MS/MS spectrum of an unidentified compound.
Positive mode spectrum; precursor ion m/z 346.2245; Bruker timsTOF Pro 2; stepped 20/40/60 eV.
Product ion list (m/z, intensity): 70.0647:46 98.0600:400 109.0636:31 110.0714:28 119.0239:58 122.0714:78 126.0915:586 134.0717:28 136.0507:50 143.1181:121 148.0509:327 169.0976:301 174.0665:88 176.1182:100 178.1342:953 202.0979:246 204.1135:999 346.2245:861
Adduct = [M+H]+
Precursor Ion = C18H28N5O2+
Fragments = 204.1135 C11H14N3O+, 178.1342 C10H16N3+, 148.0509 C7H6N3O+, 126.0915 C7H12NO+, 98.0600 C5H8NO+
Formula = C18H27N5O2
Rdbe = 8
Smiles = O=C(NCCCN1CCCC1=O)Nc1ccc(N2CCCCC2)nc1
Name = 3-[3-(2-oxopyrrolidin-1-yl)propyl]-1-[6-(piperidin-1-yl)pyridin-3-yl]urea
